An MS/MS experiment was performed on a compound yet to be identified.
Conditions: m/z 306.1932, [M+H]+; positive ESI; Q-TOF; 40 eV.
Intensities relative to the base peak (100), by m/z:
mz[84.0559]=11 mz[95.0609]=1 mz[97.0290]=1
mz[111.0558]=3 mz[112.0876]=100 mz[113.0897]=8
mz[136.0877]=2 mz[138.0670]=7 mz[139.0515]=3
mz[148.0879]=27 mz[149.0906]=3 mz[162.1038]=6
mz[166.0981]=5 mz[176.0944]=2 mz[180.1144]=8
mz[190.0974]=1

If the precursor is [M+H]+, then M = 306.1932 - 1.0073 = 305.1859 Da.
Got 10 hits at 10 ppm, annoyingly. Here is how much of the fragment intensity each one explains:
C12H24FN5O3 -1.3 ppm, 95%
C15H23N5O2 +2.5 ppm, 96%
C13H28N3O3P -3.0 ppm, 92%
C14H28ClN3O2 -3.5 ppm, 84%
C10H24ClN9 +5.3 ppm, 92%
Taking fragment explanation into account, C15H23N5O2 ranks highest (+2.5 ppm; RDBE 7).
The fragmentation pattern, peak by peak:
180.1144 C9H14N3O+, loss of C6H10N2O
166.0981 C8H12N3O+, loss of C7H12N2O
162.1038 C9H12N3+, loss of C6H12N2O2
148.0879 C8H10N3+, loss of C7H14N2O2
138.0670 C6H8N3O+, loss of C9H16N2O
112.0876 C5H10N3+, loss of C10H14N2O2
84.0559 C3H6N3+, loss of C12H18N2O2
Verdict: C(=O)(CCCc1nc(C(C)(C)C)no1)Nc1cc(CC)n[nH]1 (formula C15H23N5O2).
